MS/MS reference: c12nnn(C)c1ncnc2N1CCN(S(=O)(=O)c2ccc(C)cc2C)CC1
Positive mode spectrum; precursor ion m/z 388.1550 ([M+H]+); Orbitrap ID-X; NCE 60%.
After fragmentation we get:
large, > 30 %: 151.073 [C5H7N6+]; 105.070 [C8H9+]; 68.049 [C4H6N+]
medium, 5–30 %: 164.080 [C6H8N6+]; 149.082; 135.066; 133.076; 123.080; 123.066; 108.043; 103.054 [C8H7+]; 79.054; 69.057 [C4H7N+]
small, ≤ 5 %: 136.074; 107.048; 95.049
